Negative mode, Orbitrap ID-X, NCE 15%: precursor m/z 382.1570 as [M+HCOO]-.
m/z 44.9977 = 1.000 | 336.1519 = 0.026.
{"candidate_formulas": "C15H20F5N3 (+3.1 ppm), C17H21F2N3O2 (-4.1 ppm), C15H29ClNO3P (+4.3 ppm); 20 CHNOPSFCl formulas within 5 ppm", "formula": "C17H21F2N3O2", "smiles": "N(Cc1nc(C(C)(C)C)co1)C(=O)NC(C)c1cccc(F)c1F"}
